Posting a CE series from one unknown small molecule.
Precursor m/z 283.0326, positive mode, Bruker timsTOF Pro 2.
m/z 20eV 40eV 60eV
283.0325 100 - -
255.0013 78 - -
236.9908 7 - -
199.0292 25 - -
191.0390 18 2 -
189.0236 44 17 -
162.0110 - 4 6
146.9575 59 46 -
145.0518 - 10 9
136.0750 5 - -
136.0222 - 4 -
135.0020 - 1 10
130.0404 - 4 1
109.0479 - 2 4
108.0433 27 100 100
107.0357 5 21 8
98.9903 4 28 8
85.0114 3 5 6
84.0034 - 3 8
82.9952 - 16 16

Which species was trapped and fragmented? [M+H]+. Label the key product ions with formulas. 255.0013 C8H7N4O2S2+, 199.0292 C6H7N4O2S+, 146.9575 C4H3O2S2+, 107.0357 C4H3N4+, 82.9952 C4H3S+. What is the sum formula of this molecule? C10H10N4O2S2. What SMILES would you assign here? CCn1ncc(C#N)c1NS(=O)(=O)c1cccs1. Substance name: N-(4-cyano-1-ethyl-1H-pyrazol-5-yl)thiophene-2-sulfonamide.
